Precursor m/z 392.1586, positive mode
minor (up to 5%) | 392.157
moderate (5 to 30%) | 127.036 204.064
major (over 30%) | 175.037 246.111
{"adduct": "[M+H]+", "formula": "C20H20F3N3O2", "fragments": "246.111 C12H15F3NO+, 204.064 C9H9F3NO+, 175.037 C8H6F3O+", "rdbe": "11", "smiles": "CC(C)N(Cc1cc(O)cc(C(F)(F)F)c1)Cc1nnc(-c2ccccc2)o1", "instrument": "Bruker timsTOF Pro 2", "collision_energy": "stepped 20/40/60 eV", "ccs": "194.0"}
